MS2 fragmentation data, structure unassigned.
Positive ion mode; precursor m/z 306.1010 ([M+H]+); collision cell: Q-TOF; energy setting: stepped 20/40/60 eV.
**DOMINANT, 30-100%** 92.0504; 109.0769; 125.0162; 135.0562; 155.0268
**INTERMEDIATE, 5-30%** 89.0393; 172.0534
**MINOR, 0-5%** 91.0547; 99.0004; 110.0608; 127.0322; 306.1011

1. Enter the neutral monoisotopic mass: 305.0931
2. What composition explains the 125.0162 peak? C7H6Cl+
3. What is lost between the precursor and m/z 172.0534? C7H6N2O
4. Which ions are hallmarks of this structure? 125.0162 = chlorobenzyl, 91.0547 = benzyl/tropylium
5. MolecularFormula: C15H16ClN3O2
6. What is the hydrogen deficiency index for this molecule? 9
7. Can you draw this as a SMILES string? COc1cccc(Cl)c1CNC(=O)NCc1ccccn1
